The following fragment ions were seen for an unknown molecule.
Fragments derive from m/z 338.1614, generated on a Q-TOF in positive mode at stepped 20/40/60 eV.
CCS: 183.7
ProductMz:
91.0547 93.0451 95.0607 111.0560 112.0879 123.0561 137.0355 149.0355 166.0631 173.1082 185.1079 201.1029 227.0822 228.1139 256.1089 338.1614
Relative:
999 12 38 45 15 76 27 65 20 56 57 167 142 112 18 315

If [M+H]+ is correct, the neutral compound is 338.1614 - 1.0073 = 337.1541 Da.
Taking C18H19N5O2 from the 37 candidates at 10 ppm (+0.7 ppm error, RDBE 12).
Identify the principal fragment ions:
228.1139 C13H14N3O+, loss of C5H6N2O
227.0822 C13H11N2O2+, loss of C5H9N3
201.1029 C12H13N2O+, loss of C6H7N3O
185.1079 C12H13N2+, loss of C6H7N3O2
149.0355 C7H5N2O2+, loss of C11H15N3
123.0561 C6H7N2O+, loss of C12H13N3O
91.0547 C7H7+, loss of C11H13N5O2; benzyl/tropylium
Candidate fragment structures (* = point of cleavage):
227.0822 *C(=O)Nc1ccnc(OCc2ccccc2)c1
201.1029 *Nc1ccnc(OCc2ccccc2)c1
149.0355 *COc1cc(NC(*)=O)ccn1
123.0561 *COc1cc(N*)ccn1
Top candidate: 1-[2-(benzyloxy)pyridin-4-yl]-3-[(1-methyl-1H-pyrazol-5-yl)methyl]urea, C18H19N5O2, SMILES Cn1nccc1CNC(=O)Nc1ccnc(OCc2ccccc2)c1
